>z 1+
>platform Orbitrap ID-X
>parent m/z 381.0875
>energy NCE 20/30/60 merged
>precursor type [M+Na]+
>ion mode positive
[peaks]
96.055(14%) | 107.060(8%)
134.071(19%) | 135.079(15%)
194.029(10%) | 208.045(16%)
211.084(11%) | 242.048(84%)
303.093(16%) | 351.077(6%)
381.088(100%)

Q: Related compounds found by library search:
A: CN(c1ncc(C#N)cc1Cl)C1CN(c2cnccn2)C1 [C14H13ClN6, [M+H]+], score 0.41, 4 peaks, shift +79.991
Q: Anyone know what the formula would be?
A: C18H18N2O4S
Q: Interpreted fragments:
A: 351.077 C17H16N2NaO3S+; 211.084 C11H12N2NaO+
Q: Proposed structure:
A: COC(=O)c1ccc(CSc2ncc(CO)n2Cc2ccccc2)o1
